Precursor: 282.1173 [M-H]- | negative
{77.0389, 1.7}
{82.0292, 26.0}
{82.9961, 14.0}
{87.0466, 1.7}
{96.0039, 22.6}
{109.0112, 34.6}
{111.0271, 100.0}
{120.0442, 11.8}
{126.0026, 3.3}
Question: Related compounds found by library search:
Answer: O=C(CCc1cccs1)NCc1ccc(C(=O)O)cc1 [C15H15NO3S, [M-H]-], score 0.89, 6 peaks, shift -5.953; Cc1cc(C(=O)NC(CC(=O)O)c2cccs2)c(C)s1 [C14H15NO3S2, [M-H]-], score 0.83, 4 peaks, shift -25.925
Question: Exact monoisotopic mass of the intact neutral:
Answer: 283.1242
Question: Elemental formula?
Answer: C14H21NO3S
Question: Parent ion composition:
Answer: C14H20NO3S-
Question: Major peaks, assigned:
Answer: 111.0271 C6H7S-, 109.0112 C6H5S-, 96.0039 C5H4S-, 82.9961 C4H3S-, 82.0292 C4H4NO-
Question: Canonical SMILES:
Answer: C(Cc1cccs1)C(=O)NC(C)(C)C(C)(C)C(=O)O
Question: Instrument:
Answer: Bruker timsTOF Pro 2
Question: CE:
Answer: 60 eV
Question: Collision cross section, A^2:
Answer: 169.5
